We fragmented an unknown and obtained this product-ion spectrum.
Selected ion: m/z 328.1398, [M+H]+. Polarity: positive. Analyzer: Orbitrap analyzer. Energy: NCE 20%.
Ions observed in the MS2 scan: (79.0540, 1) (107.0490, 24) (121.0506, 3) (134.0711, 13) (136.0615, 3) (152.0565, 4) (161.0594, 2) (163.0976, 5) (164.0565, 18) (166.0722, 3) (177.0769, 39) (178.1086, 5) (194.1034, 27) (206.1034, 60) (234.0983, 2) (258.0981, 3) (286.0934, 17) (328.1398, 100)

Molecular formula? C16H17N5O3. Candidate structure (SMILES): CC(C)n1nccc1-c1nnc(NC(=O)COc2ccccc2)o1.
